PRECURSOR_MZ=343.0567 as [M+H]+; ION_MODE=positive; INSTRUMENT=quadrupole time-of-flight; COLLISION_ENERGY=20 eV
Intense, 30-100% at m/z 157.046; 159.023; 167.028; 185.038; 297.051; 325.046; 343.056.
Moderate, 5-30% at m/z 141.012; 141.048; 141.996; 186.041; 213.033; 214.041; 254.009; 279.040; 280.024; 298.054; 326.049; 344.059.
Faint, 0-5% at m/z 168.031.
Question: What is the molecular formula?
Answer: C14H12F2N2O4S
Question: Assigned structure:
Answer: CC(Oc1ccc(F)c(F)c1)C(=O)NCc1nc(C(=O)O)cs1
